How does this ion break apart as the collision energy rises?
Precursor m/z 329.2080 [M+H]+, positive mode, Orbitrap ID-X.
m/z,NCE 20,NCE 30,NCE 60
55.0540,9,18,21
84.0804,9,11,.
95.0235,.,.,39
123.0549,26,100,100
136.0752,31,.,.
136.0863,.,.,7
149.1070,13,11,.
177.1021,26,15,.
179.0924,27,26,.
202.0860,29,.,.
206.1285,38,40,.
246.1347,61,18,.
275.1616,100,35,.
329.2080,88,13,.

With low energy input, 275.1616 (C13H19N6O+) is the prominent product ion; with high energy input, 123.0549 (C6H7N2O+) is.
Interpreted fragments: 275.1616 C13H19N6O+; 206.1285 C11H16N3O+; 179.0924 C8H11N4O+; 177.1021 C10H13N2O+; 149.1070 C9H13N2+; 123.0549 C6H7N2O+; 95.0235 C4H3N2O+; 84.0804 C5H10N+
Formula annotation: C17H24N6O
Structure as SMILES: CCn1nccc1C(=O)N1CCCCC1c1nncn1CC1CC1
Identify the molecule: 2-[4-(CYCLOPROPYLMETHYL)-4H-1,2,4-TRIAZOL-3-YL]-1-(1-ETHYL-1H-PYRAZOLE-5-CARBONYL)PIPERIDINE
